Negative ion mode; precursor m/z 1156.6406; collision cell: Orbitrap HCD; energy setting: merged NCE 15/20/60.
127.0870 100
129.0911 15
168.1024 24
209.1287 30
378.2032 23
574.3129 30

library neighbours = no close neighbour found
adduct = [M+HCOO]-
formula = C57H89N7O15
class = Organic acids and derivatives / Peptidomimetics
groups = lactone, amide, lactam, ketone, alcohol, methoxy, benzene ring
smiles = CCC(C)C1NC(=O)C(NC(=O)C(CC(C)C)N(C)C(=O)C2CCCN2C(=O)C(C)O)C(C)OC(=O)C(Cc2ccc(OC)cc2)N(C)C(=O)C2CCCN2C(=O)C(CC(C)C)NC(=O)C(C)C(=O)C(C(C)C)OC(=O)CC1O
name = Didemnin B
